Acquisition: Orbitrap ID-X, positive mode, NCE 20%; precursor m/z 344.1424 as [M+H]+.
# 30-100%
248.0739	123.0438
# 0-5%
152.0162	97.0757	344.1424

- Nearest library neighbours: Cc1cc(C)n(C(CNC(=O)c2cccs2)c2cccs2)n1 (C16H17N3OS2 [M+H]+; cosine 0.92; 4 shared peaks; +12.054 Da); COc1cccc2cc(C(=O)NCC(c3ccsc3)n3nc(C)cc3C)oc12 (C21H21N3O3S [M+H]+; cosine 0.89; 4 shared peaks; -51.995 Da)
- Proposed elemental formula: C18H21N3O2S
- Main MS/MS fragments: 248.0739 C13H14NO2S+, 152.0162 C7H6NOS+, 123.0438 C7H7O2+
- Output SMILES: Cc1cc(C)n(C(CNC(=O)c2cc(C)oc2C)c2cccs2)n1
